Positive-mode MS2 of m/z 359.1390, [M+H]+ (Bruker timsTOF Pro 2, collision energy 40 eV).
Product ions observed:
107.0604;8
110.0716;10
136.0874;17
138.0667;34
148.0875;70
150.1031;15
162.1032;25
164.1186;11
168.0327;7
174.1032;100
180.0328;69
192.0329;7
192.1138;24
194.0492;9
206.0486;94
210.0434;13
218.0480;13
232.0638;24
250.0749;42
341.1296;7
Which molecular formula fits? C17H19ClN6O. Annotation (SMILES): Cc1c(Cl)cnc(NCC2CCC(c3nc(C4CC4)n[nH]3)O2)c1C#N.
